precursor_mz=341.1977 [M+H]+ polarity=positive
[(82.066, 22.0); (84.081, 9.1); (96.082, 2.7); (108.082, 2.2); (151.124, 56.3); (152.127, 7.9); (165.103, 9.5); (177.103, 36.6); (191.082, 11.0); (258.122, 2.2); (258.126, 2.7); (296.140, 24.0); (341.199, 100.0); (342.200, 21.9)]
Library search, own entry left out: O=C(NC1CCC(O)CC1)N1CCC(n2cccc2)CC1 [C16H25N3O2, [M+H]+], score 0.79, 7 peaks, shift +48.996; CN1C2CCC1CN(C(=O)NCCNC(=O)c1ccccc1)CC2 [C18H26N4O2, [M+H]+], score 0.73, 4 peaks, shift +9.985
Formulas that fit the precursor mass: C14H27F3N4S (-1.3 ppm), C19H24N4O2 (+1.5 ppm), C16H34ClO3P (-8.8 ppm); 39 CHNOPSFCl formulas within 10 ppm
Formula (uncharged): C19H24N4O2
Fragment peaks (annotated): 296.140 C17H18N3O2+; 191.082 C10H11N2O2+; 177.103 C10H13N2O+; 165.103 C9H13N2O+; 151.124 C9H15N2+; 84.081 C5H10N+; 82.066 C5H8N+
Structural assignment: CN(C)C(=O)c1cccc(NC(=O)c2cccn2C2CCNCC2)c1
Instrument: Bruker timsTOF Pro 2
Which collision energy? 20 eV
CCS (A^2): 181.2
